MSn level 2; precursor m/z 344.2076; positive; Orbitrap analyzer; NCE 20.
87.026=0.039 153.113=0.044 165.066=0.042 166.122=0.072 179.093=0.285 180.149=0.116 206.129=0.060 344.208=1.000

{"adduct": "[M+H]+", "neutral_mass": "343.2008", "formula": "C18H25N5O2", "fragments": "179.093 C8H11N4O+, 166.122 C10H16NO+, 153.113 C7H13N4+", "smiles": "Cc1nc2n(n1)CC(NC(=O)Nc1cccc(OCC(C)C)c1)CC2"}
